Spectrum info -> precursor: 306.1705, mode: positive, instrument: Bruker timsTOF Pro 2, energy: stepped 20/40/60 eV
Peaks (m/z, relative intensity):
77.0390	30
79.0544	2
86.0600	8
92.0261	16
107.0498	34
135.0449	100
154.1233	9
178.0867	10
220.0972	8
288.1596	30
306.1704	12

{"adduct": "[M+H]+", "neutral_mass": "305.1627", "formula": "C17H23NO4", "rdbe": "7", "groups": "amide, alcohol, methoxy, benzene ring, morpholine", "smiles": "COc1cccc(C(=O)N2CCOCC2C2CCCC2O)c1"}
